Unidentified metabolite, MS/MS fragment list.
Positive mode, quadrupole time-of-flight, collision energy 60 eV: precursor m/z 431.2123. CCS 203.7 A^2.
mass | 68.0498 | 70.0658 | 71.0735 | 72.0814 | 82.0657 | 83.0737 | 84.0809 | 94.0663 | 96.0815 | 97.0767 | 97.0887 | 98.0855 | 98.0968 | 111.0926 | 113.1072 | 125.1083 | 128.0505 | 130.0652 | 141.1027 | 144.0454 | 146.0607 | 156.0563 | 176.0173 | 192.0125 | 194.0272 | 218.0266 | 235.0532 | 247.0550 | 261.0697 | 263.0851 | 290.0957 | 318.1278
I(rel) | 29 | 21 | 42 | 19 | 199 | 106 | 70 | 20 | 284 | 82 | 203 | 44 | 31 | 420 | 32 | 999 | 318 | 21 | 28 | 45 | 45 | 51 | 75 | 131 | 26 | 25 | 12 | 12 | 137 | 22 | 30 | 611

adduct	[M+H]+
formula	C22H30N4O3S
groups	amide, tertiary amine, sulfonamide, benzene ring, pyridine, piperidine
smiles	CC(C(=O)N1CCCCC1)N1CCCN(S(=O)(=O)c2cccc3cnccc23)CC1
